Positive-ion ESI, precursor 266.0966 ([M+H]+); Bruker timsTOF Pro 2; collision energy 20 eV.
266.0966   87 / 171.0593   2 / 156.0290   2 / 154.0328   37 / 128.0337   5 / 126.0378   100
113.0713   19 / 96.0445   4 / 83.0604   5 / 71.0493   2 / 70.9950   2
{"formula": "C12H15N3O2S", "name": "5-[(2-ethyl-1,3-thiazol-4-yl)methyl]-3-(oxolan-3-yl)-1,2,4-oxadiazole", "smiles": "CCc1nc(Cc2nc(C3CCOC3)no2)cs1"}
